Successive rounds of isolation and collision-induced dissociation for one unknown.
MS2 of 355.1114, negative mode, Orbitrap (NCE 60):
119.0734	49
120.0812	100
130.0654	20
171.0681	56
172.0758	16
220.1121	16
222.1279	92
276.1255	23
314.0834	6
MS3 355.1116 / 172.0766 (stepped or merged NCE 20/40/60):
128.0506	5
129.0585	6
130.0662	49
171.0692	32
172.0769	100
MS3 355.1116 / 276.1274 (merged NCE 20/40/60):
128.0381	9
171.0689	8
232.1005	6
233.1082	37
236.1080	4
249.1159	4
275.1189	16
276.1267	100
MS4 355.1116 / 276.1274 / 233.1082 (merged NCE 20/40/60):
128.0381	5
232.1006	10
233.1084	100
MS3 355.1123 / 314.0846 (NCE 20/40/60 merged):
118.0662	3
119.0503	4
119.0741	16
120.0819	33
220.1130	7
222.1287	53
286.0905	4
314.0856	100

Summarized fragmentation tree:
C19H19N2O3S-, minus C8H9NO2S gives C11H10NO-
C19H19N2O3S-, minus C2H3N gives C17H16NO3S-
{"adduct": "[M-H]-", "formula": "C19H20N2O3S", "name": "4-(3,5-DIMETHYL-1,2-OXAZOL-4-YL)-N-(3,5-DIMETHYLPHENYL)BENZENE-1-SULFONAMIDE", "smiles": "Cc1cc(C)cc(NS(=O)(=O)c2ccc(-c3c(C)noc3C)cc2)c1"}
